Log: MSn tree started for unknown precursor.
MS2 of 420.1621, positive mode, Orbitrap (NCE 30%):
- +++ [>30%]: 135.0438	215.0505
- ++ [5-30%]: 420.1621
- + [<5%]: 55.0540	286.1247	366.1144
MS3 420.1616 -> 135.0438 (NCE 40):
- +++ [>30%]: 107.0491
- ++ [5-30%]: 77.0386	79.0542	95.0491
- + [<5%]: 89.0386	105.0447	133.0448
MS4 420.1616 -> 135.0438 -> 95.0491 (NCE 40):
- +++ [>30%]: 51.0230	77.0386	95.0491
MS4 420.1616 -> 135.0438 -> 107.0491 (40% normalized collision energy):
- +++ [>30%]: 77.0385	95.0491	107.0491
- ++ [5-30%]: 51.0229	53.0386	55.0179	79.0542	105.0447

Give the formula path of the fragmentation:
C25H23FNO4+ -(C17H16FNO2)-> C8H7O2+ -(C2O)-> C6H7O+
C25H23FNO4+ -(C17H16FNO2)-> C8H7O2+ -(CO)-> C7H7O+
Fragmented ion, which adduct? [M+H]+
Suggest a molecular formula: C25H22FNO4
Resolved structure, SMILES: O=C(O)c1ccc(CN(CC2CC2)C(=O)c2ccc(Oc3ccccc3F)cc2)cc1
